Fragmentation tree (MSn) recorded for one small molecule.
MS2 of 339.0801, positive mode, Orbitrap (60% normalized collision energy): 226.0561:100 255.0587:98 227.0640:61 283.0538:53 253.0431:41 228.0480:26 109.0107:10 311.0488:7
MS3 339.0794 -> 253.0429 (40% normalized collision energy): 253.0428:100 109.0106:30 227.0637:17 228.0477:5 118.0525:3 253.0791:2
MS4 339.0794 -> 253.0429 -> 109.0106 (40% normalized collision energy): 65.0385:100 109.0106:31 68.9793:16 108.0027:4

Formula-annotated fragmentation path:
C18H15N2O3S+ -(C4H6O2)-> C14H9N2OS+
How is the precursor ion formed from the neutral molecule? [M+H]+
Formula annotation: C18H14N2O3S
Enter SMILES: O=C(Nc1ccc(-c2nc3ccccc3s2)cc1)C1=COCCO1
